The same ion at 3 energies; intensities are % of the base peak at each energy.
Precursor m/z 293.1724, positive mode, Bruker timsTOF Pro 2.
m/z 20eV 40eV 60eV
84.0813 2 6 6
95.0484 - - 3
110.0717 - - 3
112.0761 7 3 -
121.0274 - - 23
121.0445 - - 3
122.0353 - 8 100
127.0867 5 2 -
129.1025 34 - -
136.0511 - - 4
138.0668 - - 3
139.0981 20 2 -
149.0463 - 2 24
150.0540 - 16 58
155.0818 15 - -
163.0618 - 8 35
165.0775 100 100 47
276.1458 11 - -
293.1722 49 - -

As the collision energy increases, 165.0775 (C7H9N4O+) gives way to 122.0353 (C5H4N3O+) as the dominant ion.
Question: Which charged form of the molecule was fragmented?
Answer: [M+H]+
Question: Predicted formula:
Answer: C13H20N6O2
Question: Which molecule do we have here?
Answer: N1-[2-(dimethylamino)pyrimidin-5-yl]piperidine-1,3-dicarboxamide
Question: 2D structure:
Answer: CN(C)c1ncc(NC(=O)N2CCCC(C(N)=O)C2)cn1
